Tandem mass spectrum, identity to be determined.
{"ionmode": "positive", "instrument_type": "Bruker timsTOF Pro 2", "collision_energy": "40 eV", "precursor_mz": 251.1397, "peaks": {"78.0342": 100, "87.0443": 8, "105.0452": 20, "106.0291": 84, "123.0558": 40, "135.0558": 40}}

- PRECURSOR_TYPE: [M+H]+
- What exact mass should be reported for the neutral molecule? 250.1317
- Give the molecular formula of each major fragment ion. 135.0558 C7H7N2O+; 123.0558 C6H7N2O+; 106.0291 C6H4NO+; 105.0452 C6H5N2+; 78.0342 C5H4N+
- Looking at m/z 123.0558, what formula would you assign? C6H7N2O+
- Suggest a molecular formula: C13H18N2O3
- How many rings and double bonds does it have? 6
- Elucidated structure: COC(=O)CCN(C(=O)c1ccccn1)C(C)C
